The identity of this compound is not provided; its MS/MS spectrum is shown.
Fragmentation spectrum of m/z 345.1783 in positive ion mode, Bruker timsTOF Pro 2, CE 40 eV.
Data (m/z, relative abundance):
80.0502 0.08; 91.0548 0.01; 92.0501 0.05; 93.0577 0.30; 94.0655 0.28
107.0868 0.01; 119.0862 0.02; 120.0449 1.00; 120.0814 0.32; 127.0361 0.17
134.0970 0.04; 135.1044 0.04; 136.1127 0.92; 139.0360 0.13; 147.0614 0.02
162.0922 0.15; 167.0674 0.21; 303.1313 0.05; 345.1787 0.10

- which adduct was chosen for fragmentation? [M+H]+
- Main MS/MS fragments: 303.1313 C17H17F2N2O+, 167.0674 C10H9F2+, 162.0922 C10H12NO+, 139.0360 C8H5F2+, 127.0361 C7H5F2+, 120.0449 C7H6NO+, 94.0655 C6H8N+, 93.0577 C6H7N+
- How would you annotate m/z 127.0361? C7H5F2+
- Formula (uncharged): C20H22F2N2O
- Which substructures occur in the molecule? amide; benzene ring; pyridine; aryl fluoride
- Proposed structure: C(=O)(NCC1(c2ccc(F)cc2F)CC1)C(c1ccncc1)C(C)C
